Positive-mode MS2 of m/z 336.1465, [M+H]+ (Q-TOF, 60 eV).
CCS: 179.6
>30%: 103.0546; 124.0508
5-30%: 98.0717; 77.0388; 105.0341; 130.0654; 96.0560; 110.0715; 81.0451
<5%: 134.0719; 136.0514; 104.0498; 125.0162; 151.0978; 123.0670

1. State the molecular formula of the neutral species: C18H17N5O2
2. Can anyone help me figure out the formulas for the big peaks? 134.0719 C7H8N3+, 130.0654 C9H8N+, 124.0508 C5H6N3O+, 110.0715 C5H8N3+, 98.0717 C4H8N3+, 96.0560 C4H6N3+, 81.0451 C4H5N2+, 77.0388 C6H5+
3. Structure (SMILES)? O=C(Cc1coc(-c2ccccc2)n1)Nc1cc(C)nn1CCC#N
